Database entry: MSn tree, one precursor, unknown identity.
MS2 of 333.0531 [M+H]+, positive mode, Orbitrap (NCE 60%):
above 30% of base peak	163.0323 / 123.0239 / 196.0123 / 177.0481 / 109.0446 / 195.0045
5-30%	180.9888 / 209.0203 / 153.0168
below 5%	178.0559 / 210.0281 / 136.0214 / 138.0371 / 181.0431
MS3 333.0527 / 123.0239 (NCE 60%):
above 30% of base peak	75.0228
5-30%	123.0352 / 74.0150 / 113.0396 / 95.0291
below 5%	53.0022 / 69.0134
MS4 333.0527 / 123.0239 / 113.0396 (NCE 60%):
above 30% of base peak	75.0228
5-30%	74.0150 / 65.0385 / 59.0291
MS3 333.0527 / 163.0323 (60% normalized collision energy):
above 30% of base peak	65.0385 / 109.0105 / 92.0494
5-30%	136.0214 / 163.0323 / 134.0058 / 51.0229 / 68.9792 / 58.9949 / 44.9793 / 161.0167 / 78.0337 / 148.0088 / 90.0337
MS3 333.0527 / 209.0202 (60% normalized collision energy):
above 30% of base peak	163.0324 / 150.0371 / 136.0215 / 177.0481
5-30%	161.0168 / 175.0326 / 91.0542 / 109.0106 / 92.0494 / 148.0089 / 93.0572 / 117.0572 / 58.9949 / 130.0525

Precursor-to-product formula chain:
C16H14FN2OS2+, minus C9H10N2S2 gives C7H4FO+
C16H14FN2OS2+, minus C8H7FOS gives C8H7N2S+
C16H14FN2OS2+, minus C7H5FO gives C9H9N2S2+
{"formula": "C16H13FN2OS2", "smiles": "c12ncnc(SCC(=O)c3ccccc3F)c1c(C)c(C)s2"}
